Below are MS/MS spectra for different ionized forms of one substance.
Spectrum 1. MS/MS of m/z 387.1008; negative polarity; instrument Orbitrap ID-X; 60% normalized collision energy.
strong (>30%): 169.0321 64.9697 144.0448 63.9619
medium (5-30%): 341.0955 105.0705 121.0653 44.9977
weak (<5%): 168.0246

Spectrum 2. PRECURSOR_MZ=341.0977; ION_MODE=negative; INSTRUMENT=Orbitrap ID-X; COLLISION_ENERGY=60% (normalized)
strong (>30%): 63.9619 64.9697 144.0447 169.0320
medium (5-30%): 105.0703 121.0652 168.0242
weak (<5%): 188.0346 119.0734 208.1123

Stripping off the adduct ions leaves 342.1026 from 387.1008 as [M+HCOO]-; 342.1050 from 341.0977 as [M-H]-.
{"formula": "C18H18N2O3S", "fragments": "from the [M+HCOO]- precursor, 341.0955 C18H17N2O3S-; 169.0321 C8H9O2S-; 144.0448 C9H6NO-; 64.9697 HO2S-; 63.9619 O2S-", "smiles": "Cc1ccc(S(=O)(=O)NCc2cncc(-c3ccco3)c2)cc1C"}
